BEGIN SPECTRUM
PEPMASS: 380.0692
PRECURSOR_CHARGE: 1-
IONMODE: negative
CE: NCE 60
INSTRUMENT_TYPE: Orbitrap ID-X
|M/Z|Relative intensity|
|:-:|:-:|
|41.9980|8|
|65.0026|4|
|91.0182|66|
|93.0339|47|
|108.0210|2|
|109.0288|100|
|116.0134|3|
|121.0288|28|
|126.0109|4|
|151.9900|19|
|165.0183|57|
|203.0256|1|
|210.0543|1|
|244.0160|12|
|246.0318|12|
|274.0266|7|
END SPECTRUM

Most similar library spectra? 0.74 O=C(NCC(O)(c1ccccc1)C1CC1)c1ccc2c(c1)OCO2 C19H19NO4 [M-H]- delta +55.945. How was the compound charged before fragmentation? [M-H]-. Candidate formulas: C12H12FN9O3S (-0.8 ppm), C21H16ClNO4 (-0.8 ppm), C17H17FNO6P (-3.3 ppm); 77 CHNOPSFCl formulas within 5 ppm. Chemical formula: C21H16ClNO4. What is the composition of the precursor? C21H15ClNO4-. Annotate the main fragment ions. 274.0266 C14H9ClNO3-, 246.0318 C13H9ClNO2-, 244.0160 C13H7ClNO2-, 109.0288 C6H5O2-, 93.0339 C6H5O-, 91.0182 C6H3O-, 41.9980 CNO-. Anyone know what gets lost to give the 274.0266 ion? C7H6O. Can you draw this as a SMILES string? O=C(Nc1ccc(Cl)cc1C(O)c1ccccc1)c1ccc2c(c1)OCO2.
